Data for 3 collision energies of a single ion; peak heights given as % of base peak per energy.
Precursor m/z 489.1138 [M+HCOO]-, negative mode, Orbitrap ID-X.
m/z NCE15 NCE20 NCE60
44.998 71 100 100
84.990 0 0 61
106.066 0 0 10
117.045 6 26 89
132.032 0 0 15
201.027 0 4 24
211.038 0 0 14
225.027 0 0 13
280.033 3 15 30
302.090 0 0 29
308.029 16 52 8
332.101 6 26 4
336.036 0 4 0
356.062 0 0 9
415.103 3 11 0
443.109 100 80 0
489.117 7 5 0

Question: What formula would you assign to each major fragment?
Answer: 443.109 C20H14F3N6O3-, 106.066 C7H8N-, 84.990 CF3O-
Question: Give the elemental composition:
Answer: C20H15F3N6O3
Question: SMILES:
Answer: CN(C(=O)Cn1cnc2c(nnn2-c2ccc(OC(F)(F)F)cc2)c1=O)c1ccccc1
